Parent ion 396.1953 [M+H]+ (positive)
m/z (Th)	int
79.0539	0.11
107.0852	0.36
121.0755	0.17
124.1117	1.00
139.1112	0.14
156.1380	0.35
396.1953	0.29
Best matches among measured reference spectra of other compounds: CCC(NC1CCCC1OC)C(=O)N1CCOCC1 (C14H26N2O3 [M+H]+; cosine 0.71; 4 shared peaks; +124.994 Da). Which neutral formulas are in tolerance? C19H29N3O4S (+0.4 ppm), C22H26ClN5 (+0.9 ppm), C18H31ClFNO5 (+1.4 ppm); 41 CHNOPSFCl formulas within 5 ppm. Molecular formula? C19H29N3O4S. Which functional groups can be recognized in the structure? methoxy, aniline nitrogen, sulfonamide, urea, benzene ring. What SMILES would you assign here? CCS(=O)(=O)Nc1ccc(NC(=O)NC2C(C)C(OC)C23CCC3)cc1C. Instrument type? Orbitrap ID-X. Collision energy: NCE 20.
